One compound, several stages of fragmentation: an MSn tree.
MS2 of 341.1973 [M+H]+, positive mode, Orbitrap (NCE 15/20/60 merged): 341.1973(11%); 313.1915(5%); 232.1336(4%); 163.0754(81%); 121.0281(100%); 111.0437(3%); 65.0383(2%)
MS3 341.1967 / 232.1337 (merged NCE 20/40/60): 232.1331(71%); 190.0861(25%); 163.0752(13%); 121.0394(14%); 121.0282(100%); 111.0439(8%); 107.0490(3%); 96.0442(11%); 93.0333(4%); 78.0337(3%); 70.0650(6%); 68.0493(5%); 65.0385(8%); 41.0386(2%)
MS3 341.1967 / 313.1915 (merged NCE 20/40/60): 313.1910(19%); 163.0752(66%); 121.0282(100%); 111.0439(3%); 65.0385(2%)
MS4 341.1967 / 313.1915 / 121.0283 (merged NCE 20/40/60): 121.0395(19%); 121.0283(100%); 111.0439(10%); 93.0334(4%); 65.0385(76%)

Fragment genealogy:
C19H25N4O2+, minus C5H7N3 gives C14H18NO2+
C19H25N4O2+, minus N2 gives C19H25N2O2+, minus C12H20N2 gives C7H5O2+
Suggest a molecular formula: C19H24N4O2. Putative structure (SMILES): CC(C)Oc1ccc(C(=O)N2CCC(n3cc(C4CC4)nn3)C2)cc1.
